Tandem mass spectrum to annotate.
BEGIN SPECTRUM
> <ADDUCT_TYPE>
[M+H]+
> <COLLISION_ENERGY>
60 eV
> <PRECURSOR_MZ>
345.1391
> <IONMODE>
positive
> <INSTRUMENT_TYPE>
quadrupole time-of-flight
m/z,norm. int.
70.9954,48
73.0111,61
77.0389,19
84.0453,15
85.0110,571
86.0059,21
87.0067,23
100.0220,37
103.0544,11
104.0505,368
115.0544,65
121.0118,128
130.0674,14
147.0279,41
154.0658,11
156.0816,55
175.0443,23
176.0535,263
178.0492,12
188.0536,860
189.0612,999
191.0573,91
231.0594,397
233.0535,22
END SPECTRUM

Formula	C17H20N4O2S
Smiles	Cc1nc(-c2ccccc2)sc1CNC(=O)NCC(=O)NC1CC1
